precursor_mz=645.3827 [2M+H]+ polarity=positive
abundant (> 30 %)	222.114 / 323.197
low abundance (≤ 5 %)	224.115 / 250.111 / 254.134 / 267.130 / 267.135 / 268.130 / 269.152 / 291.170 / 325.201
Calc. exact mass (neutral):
322.1893
Predicted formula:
C17H26N2O4
Please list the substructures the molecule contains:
amide, methoxy, tertiary amine, piperidine
Translate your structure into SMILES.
COc1coc(CN2CCCCC2C(=O)NC(C)(C)C)cc1=O
Instrument:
Bruker timsTOF Pro 2
Energy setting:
40 eV
Collision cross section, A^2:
240.2
